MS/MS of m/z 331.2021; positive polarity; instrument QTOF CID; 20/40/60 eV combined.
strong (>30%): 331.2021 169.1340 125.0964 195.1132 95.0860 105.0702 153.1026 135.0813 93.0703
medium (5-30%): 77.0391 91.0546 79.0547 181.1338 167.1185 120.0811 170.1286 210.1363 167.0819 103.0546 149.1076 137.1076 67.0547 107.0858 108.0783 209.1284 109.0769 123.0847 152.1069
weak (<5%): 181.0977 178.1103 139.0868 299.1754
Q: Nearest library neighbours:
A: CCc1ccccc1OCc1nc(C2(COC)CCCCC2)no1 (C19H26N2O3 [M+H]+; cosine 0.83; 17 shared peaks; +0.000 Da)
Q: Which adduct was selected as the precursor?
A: [M+H]+
Q: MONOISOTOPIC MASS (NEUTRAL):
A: 330.1943
Q: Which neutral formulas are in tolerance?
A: C19H26N2O3 (+1.5 ppm), C16H30ClF3O (+3.3 ppm), C14H26F4N2O2 (+5.4 ppm); 25 CHNOPSFCl formulas within 10 ppm
Q: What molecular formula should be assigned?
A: C19H26N2O3
Q: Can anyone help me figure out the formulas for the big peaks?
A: 195.1132 C10H15N2O2+, 169.1340 C9H17N2O+, 125.0964 C8H13O+, 105.0702 C8H9+, 95.0860 C7H11+
Q: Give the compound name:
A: 5-[(3,5-dimethylphenoxy)methyl]-3-[1-(methoxymethyl)cyclohexyl]-1,2,4-oxadiazole
Q: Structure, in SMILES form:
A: COCC1(c2noc(COc3cc(C)cc(C)c3)n2)CCCCC1
